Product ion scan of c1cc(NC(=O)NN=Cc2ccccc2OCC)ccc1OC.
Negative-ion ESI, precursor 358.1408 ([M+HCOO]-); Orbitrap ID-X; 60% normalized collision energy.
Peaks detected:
LARGE, >30%: 44.998,106.042,117.045
MEDIUM, 5-30%: 43.018,107.037
SMALL, <5%: 41.003,107.050
